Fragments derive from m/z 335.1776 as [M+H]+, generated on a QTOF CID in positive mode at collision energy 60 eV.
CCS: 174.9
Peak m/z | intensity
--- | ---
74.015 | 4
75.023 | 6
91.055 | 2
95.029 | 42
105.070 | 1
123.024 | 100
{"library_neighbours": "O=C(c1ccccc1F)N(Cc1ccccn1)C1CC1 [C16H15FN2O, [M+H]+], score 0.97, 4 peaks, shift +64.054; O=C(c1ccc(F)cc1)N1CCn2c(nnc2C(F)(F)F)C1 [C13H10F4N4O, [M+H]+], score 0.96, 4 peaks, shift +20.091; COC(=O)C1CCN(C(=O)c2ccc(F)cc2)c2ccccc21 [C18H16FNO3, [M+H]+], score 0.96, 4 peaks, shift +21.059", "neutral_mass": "334.1693", "formula": "C18H23FN2O3", "fragments": "123.024 C7H4FO+, 95.029 C6H4F+, 75.023 C6H3+, 74.015 C6H2+", "rdbe": "8", "smiles": "O1CCC(C(N)=O)C1CC1CCN(C(=O)c2ccccc2F)CC1"}
